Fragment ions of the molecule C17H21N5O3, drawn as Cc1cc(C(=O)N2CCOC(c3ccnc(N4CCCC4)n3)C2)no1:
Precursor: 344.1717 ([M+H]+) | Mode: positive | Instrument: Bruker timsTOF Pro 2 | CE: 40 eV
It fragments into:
261.134 : 21%
203.129 : 20%
192.113 : 97%
190.098 : 46%
181.061 : 19%
178.098 : 46%
164.119 : 48%
163.110 : 13%
153.066 : 59%
150.067 : 19%
110.024 : 100%
109.040 : 35%
